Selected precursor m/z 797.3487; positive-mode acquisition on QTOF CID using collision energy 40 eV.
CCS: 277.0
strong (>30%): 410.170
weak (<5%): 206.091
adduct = [2M+Na]+
formula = C20H25N3O5
smiles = CC=Cc1ccc(OCC(=O)N2CC(O)CC2c2nnc(CC)o2)c(OC)c1
